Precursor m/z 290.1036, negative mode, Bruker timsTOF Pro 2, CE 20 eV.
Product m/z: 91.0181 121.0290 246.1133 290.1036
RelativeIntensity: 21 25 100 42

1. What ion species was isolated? [M-H]-
2. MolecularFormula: C15H17NO5
3. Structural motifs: carboxylic acid; amide; benzene ring; piperidine
4. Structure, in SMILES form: c1ccc2c(c1C(=O)N1CCCCC1CC(=O)O)OCO2
